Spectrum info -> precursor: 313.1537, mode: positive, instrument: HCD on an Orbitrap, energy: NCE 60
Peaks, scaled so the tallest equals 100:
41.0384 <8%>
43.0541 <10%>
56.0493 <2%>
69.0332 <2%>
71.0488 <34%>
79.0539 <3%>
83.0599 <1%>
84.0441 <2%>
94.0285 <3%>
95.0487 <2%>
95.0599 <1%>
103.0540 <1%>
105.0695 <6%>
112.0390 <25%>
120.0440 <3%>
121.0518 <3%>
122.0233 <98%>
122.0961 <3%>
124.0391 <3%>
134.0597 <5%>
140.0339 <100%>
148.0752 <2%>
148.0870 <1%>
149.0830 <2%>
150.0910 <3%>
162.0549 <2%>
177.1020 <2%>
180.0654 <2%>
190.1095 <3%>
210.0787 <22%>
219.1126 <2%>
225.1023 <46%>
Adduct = [M+H]+
Neutral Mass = 312.1474
Precursor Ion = C18H21N2O3+
Fragments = 225.1023 C14H13N2O+; 210.0787 C13H10N2O+; 134.0597 C8H8NO+; 122.0233 C6H4NO2+; 105.0695 C8H9+; 71.0488 C4H7O+; 43.0541 C3H7+; 41.0384 C3H5+
Neutral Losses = C4H8O2 (C4H8O2) to 225.1023
Formula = C18H20N2O3
Rdbe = 10
Groups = amide; benzene ring; pyridine
Smiles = Cc1ccc(NC(=O)c2cccnc2OC2CCOC2)cc1C
